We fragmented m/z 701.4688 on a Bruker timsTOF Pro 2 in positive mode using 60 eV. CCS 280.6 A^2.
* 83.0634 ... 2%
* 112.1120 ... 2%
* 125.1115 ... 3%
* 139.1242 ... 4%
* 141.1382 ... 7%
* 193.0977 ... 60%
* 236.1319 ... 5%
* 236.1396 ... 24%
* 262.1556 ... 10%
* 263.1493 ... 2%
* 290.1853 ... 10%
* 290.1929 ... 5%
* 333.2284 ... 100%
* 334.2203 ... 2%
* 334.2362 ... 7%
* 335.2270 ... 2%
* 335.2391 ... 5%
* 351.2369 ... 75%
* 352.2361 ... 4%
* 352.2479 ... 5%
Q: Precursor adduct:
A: [2M+H]+
Q: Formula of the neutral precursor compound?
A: C18H30N4O3
Q: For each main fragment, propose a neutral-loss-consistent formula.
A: 333.2284 C18H29N4O2+; 290.1853 C16H24N3O2+; 262.1556 C14H20N3O2+; 236.1396 C12H18N3O2+; 193.0977 C10H13N2O2+
Q: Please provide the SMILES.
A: CC1Cc2c(C(=O)N3CCN(CC(C)(C)O)CC3)nn(C)c2C(C)O1
